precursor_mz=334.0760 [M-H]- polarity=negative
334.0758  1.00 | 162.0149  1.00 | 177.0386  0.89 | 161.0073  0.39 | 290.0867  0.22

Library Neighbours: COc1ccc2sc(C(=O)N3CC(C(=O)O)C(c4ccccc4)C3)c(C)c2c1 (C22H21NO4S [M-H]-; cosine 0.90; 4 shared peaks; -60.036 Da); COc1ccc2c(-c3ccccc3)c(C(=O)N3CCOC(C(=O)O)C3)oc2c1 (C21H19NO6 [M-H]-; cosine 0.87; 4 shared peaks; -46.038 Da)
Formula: C16H17NO5S
Smiles: COc1ccc2sc(C(=O)N3CCOC(C(=O)O)C3)c(C)c2c1
Instrument: Bruker timsTOF Pro 2
Collision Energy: 20/40/60 eV combined
Ccs: 180.7
